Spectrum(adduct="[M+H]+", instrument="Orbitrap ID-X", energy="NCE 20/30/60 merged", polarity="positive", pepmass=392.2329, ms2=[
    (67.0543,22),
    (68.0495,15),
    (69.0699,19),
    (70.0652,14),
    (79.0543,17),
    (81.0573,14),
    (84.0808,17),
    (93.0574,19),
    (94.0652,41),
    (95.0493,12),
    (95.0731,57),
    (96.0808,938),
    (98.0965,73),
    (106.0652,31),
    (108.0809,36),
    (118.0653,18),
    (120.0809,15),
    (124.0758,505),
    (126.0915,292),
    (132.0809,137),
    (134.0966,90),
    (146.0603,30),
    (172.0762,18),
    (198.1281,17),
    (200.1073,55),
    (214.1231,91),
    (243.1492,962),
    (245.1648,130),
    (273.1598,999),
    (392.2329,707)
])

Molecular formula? C24H29N3O2
Putative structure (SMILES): Cc1cc(C)cc(NC(=O)CN2CCC(C(=O)N3CCc4ccccc43)CC2)c1
